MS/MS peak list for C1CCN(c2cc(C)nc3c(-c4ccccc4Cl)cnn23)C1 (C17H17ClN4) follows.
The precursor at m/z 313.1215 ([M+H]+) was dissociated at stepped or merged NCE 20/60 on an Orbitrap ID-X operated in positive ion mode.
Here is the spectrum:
BEGIN PEAKS
313.121   1.00
223.110   0.10
251.141   0.10
277.144   0.08
235.098   0.07
249.113   0.06
250.122   0.05
208.087   0.05
END PEAKS
